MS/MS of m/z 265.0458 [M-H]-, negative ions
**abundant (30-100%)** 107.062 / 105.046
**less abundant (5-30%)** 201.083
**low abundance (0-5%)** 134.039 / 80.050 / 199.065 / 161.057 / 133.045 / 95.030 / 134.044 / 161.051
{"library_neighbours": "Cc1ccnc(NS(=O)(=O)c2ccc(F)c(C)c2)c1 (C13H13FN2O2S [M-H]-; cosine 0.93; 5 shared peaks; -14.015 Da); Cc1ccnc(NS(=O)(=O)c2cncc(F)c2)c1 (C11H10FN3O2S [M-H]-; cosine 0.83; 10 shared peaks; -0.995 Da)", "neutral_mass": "266.0525", "candidate_formulas": "C8H14ClF3O4 (-0.7 ppm), C12H11FN2O2S (+2.1 ppm), C11H16ClFO2S (-4.8 ppm), C9H9F3N2O4 (+6.1 ppm), C14H12ClFO2 (+7.9 ppm); 38 CHNOPSFCl formulas within 10 ppm", "formula": "C12H11FN2O2S", "fragments": "107.062 C6H7N2-, 105.046 C6H5N2-", "smiles": "Cc1ccc(NS(=O)(=O)c2ccc(F)cc2)cn1", "instrument": "Bruker timsTOF Pro 2", "collision_energy": "40 eV", "ccs": "156.7"}
